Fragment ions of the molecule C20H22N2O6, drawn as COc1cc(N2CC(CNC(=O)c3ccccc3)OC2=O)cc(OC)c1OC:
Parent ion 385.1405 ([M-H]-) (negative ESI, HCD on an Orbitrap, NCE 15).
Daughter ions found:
tall, 30-100%: m/z 182.0812 [C9H12NO3-] 341.1496 [C19H21N2O4-]
medium, 5-30%: m/z 167.0579 [C8H9NO3-] 326.1261 [C18H18N2O4-]
